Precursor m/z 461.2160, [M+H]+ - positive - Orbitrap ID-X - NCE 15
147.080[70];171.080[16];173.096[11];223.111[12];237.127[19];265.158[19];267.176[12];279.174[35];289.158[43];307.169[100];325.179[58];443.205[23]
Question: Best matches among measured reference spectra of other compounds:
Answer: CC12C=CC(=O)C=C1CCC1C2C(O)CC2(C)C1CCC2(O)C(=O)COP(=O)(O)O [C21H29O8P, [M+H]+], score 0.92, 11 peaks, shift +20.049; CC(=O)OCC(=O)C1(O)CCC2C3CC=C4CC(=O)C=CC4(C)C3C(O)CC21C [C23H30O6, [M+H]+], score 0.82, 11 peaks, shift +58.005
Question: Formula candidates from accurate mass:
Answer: C21H31ClF6N2 (+1.6 ppm), C23H34F2O5S (-1.7 ppm), C25H32O8 (-2.2 ppm), C28H35Cl2F (-2.7 ppm), C20H29N8O3P (-2.8 ppm); 92 CHNOPSFCl formulas within 5 ppm
Question: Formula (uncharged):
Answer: C25H32O8
Question: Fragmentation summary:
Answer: 443.205 C25H31O7+; 325.179 C21H25O3+; 307.169 C21H23O2+; 289.158 C21H21O+; 279.174 C20H23O+; 265.158 C19H21O+; 237.127 C17H17O+; 147.080 C10H11O+
Question: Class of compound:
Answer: Lipids and lipid-like molecules > Steroids and steroid derivatives > Pregnane steroids
Question: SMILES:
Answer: CC12C=CC(=O)C=C1CCC1C2C(O)CC2(C)C1CCC2(O)C(=O)COC(=O)CCC(=O)O
Question: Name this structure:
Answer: Prednisolone hemisuccinate
